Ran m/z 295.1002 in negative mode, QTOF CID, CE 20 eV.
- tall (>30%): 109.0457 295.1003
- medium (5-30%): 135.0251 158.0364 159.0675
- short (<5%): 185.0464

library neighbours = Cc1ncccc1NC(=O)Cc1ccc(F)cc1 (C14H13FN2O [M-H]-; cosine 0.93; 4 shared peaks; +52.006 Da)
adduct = [M-H]-
formula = C16H13FN4O
fragments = 185.0464 C9H5N4O-; 159.0675 C8H7N4-; 135.0251 C8H4FO-; 109.0457 C7H6F-
name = 2-(3-fluorophenyl)-N-[3-(4H-1,2,4-triazol-4-yl)phenyl]acetamide
smiles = O=C(Cc1cccc(F)c1)Nc1cccc(-n2cnnc2)c1
